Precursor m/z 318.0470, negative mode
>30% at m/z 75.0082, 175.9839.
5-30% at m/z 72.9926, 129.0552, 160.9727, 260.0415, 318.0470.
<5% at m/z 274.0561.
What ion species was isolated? [M-H]-. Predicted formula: C12H17NO5S2. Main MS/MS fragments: 274.0561 C11H16NO3S2-, 260.0415 C10H14NO3S2-, 175.9839 C5H6NO2S2-, 160.9727 C5H5O2S2-, 129.0552 C6H9O3-, 75.0082 C2H3O3-, 72.9926 C2HO3-. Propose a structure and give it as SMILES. N1(S(=O)(=O)c2sccc2C)CCC(OCC(=O)O)CC1. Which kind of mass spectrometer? Orbitrap ID-X. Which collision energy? NCE 30%.
